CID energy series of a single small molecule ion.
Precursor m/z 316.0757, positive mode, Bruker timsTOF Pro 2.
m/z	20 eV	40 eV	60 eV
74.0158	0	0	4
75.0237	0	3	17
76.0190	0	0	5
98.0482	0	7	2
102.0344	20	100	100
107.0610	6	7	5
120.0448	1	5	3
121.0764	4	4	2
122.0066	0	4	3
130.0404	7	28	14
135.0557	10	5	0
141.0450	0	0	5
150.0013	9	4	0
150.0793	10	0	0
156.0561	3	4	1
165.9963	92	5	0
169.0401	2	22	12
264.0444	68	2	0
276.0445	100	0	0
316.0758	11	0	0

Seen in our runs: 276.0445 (C12H10N3O3S+) tops the low-energy scan, 102.0344 (C7H4N+) tops the high-energy scan.
- Ion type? [M+H]+
- Propose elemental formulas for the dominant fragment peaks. 276.0445 C12H10N3O3S+; 264.0444 C11H10N3O3S+; 165.9963 C7H4NO2S+; 150.0793 C8H10N2O+; 102.0344 C7H4N+; 75.0237 C6H3+
- Which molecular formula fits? C15H13N3O3S
- Translate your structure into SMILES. CC#CCN(c1cc(C)on1)S(=O)(=O)c1cccc(C#N)c1
- Compound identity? N-(but-2-yn-1-yl)-3-cyano-N-(5-methyl-1,2-oxazol-3-yl)benzene-1-sulfonamide
